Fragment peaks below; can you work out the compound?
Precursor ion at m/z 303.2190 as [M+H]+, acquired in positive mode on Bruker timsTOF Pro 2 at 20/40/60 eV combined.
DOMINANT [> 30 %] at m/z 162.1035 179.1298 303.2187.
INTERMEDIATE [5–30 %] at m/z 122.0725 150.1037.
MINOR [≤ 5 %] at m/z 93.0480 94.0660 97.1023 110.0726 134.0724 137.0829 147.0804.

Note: [M+H]+ assumed; M = 303.2190 - 1.0073 = 302.2117 Da.
Candidates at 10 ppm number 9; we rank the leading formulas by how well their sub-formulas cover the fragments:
C15H31N2O2P -2.0 ppm, 99%
C17H26N4O +3.5 ppm, 99%
C14H27FN4O2 -0.3 ppm, 98%
C16H31ClN2O -2.5 ppm, 98%
C10H23FN10 +8.6 ppm, 74%
Tie-break: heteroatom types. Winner C17H26N4O (+3.5 ppm, RDBE 7); runner-up C15H31N2O2P needs more element kinds.
Identify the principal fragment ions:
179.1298 C9H15N4+, loss of C8H12O
162.1035 C9H12N3+, loss of C8H15NO
150.1037 C8H12N3+, loss of C9H15NO
137.0829 C6H9N4+, loss of C11H18O
122.0725 C6H8N3+, loss of C11H19NO
110.0726 C5H8N3+, loss of C12H19NO
97.1023 C7H13+, loss of C10H14N4O
Which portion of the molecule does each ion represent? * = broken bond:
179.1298 *NCc1nnc(C2CC2)n1C1CC1
162.1035 *Cc1nnc(C2CC2)n1C1CC1
150.1037 *c1nnc(C2CC2)n1C1CC1
97.1023 *CC1CCCCC1
What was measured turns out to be O=C(CC1CCCCC1)NCc1nnc(C2CC2)n1C1CC1, i.e. C17H26N4O.
